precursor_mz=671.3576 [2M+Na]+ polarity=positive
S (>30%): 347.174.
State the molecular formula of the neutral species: C20H24N2O2. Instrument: Bruker timsTOF Pro 2. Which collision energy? 20/40/60 eV combined. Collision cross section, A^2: 259.0.
